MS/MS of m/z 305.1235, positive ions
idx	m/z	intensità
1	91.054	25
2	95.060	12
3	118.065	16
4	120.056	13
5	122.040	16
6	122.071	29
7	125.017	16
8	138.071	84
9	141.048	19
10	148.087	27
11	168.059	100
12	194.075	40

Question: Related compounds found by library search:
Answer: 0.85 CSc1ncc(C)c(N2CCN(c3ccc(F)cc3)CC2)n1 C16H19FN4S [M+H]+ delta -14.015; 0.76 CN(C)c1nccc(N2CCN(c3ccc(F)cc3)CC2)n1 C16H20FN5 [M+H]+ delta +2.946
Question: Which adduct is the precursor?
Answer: [M+H]+
Question: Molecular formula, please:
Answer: C15H17FN4S
Question: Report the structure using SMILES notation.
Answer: CSc1nccc(N2CCN(c3ccccc3F)CC2)n1
Question: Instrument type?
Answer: Orbitrap ID-X
Question: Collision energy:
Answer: NCE 60
